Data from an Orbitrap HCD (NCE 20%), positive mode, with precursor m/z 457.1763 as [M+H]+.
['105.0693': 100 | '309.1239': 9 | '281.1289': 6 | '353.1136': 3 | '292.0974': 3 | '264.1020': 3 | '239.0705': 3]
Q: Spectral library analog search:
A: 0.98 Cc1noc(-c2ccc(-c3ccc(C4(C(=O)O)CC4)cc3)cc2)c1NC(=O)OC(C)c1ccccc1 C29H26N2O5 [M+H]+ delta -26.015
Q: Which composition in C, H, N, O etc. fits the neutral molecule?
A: C27H24N2O5
Q: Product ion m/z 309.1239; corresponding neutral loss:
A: C9H8O2
Q: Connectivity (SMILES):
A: Cc1noc(-c2ccc(-c3ccc(CC(=O)O)cc3)cc2)c1NC(=O)OC(C)c1ccccc1
